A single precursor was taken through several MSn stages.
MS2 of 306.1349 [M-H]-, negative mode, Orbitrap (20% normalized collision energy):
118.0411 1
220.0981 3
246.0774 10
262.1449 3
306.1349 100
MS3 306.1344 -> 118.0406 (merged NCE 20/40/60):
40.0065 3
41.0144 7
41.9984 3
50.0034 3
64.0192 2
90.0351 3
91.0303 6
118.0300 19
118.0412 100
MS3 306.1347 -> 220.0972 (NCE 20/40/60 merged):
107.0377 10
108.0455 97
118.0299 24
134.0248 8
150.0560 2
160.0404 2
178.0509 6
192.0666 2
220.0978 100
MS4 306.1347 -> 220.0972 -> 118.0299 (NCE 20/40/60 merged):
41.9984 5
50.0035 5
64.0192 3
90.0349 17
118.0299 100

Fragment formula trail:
C16H20NO5- -(C4H6O2)-> C12H14NO3- -(C5H10O2)-> C7H4NO-
Elemental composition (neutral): C16H21NO5. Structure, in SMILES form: CCCOc1ccccc1NC(=O)C1CC(C)C(C(=O)O)O1.
